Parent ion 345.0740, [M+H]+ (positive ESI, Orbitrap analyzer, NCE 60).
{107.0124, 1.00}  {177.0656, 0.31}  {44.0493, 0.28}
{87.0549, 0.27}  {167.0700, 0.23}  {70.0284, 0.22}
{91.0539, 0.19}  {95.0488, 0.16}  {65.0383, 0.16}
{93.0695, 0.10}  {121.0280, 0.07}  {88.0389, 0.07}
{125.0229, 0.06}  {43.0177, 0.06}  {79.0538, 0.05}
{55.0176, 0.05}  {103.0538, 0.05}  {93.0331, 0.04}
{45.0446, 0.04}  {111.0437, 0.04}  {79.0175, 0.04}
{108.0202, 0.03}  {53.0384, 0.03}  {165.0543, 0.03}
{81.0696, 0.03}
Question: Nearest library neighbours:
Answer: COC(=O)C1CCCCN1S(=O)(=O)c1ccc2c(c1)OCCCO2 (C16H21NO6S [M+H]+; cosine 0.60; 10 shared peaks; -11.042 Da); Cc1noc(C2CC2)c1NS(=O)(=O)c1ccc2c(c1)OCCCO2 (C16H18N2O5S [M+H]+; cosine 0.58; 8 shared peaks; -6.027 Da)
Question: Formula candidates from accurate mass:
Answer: C16H21ClO2S2 (-1.2 ppm), C15H17ClO7 (+1.3 ppm), C17H8N6O3 (+2.7 ppm), C13H16N2O7S (-3.2 ppm); 59 CHNOPSFCl formulas within 5 ppm
Question: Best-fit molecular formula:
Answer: C13H16N2O7S
Question: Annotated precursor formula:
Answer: C13H17N2O7S+
Question: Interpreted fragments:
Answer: 107.0124 C6H3O2+, 91.0539 C7H7+, 87.0549 C3H7N2O+, 70.0284 C3H4NO+, 44.0493 C2H6N+
Question: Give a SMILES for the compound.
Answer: NC(=O)CC(NS(=O)(=O)c1ccc2c(c1)OCCCO2)C(=O)O
